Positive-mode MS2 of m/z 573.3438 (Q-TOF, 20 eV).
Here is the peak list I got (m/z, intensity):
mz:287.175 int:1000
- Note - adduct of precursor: [2M+H]+
- what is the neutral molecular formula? C17H22N2O2
